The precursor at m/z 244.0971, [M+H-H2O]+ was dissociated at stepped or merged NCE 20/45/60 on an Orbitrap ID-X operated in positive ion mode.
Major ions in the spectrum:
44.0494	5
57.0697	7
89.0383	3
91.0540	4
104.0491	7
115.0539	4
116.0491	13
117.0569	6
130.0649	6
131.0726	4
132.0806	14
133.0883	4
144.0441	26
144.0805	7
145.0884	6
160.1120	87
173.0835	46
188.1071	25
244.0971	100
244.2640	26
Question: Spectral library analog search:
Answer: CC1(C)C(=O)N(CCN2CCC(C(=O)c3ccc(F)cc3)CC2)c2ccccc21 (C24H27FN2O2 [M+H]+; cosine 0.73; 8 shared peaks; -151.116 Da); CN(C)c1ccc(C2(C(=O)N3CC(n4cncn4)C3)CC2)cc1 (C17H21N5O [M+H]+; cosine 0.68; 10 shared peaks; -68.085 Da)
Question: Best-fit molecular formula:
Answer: C14H15NO4
Question: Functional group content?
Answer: carboxylic acid; aniline nitrogen; benzene ring
Question: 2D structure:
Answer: CCN(CC)c1ccc2cc(C(=O)O)c(=O)oc2c1
